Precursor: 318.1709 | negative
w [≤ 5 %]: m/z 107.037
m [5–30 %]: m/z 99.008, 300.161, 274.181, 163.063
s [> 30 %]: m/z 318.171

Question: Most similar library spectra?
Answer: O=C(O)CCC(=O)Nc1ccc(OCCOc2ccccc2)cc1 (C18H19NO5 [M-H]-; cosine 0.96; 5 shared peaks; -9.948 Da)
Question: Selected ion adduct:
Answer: [M-H]-
Question: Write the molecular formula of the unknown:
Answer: C18H25NO4
Question: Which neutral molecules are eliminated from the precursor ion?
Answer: H2O (water) to 300.161; CO2 (carbon dioxide) to 274.181
Question: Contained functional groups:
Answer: carboxylic acid; amide; benzene ring
Question: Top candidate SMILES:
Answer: O=C(O)CCC(=O)Nc1ccc(OCCC2CCCCC2)cc1
Question: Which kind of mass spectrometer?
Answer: Orbitrap ID-X
Question: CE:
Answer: 20% (normalized)
